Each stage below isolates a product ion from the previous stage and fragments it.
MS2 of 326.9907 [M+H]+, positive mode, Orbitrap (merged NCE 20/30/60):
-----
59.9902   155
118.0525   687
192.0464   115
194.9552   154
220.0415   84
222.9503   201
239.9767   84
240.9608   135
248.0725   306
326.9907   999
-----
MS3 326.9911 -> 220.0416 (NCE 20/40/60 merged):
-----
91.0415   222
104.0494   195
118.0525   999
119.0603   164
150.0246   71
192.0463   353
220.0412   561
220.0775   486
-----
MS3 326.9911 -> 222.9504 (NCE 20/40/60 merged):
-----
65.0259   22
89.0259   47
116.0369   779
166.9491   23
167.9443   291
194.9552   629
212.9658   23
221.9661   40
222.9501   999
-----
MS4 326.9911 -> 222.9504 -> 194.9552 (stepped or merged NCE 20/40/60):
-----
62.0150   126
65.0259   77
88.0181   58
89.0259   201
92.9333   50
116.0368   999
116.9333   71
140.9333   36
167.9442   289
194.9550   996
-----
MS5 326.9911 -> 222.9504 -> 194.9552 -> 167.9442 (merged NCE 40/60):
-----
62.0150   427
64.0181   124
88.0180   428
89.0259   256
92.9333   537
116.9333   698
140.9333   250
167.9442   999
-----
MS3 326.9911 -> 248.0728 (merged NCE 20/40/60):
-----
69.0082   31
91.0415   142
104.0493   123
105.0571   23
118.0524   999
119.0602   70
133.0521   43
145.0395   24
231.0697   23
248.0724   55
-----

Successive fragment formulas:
C11H12BrN4OS+ -(C2H4Br)-> C9H8N4OS+
C11H12BrN4OS+ -(Br)-> C11H12N4OS+
1. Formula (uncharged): C11H11BrN4OS
2. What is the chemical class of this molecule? Thioethers / Aryl thioethers
3. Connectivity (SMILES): CCSc1nc(=O)c(-c2cc(Br)ccc2N)n[nH]1
